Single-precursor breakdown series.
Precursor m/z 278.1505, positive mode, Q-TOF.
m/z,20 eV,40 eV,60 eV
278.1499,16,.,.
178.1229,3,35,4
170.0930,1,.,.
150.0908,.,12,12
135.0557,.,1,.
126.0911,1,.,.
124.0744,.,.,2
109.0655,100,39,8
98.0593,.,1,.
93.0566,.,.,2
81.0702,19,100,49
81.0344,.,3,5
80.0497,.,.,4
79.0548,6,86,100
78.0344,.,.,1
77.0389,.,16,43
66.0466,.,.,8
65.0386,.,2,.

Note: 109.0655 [C7H9O+] is the top peak at low CE, replaced by 79.0548 [C6H7+] once the energy is high.
- Which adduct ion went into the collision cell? [M+H]+
- Which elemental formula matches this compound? C14H19N3O3
- Tentative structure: CC(C(=O)NC1COCC1Oc1cn[nH]c1)=C1CCC1
- Name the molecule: 2-cyclobutylidene-N-[(3S,4S)-4-(1H-pyrazol-4-yloxy)oxolan-3-yl]propanamide
